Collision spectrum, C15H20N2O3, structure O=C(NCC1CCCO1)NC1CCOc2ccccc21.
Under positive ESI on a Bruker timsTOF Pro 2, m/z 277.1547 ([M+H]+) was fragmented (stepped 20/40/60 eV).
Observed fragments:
> 67.0543 0.045 C5H7+
> 77.0388 0.178 C6H5+
> 79.0546 0.192 C6H7+
> 84.0812 0.045 C5H10N+
> 85.0652 0.286 C5H9O+
> 102.0922 1.000 C5H12NO+
> 103.0550 0.151 C8H7+
> 105.0707 0.768 C8H9+
> 115.0552 0.025 C9H7+
> 133.0656 0.942 C9H9O+
> 145.0980 0.094 C6H13N2O2+
CCS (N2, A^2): 161.5
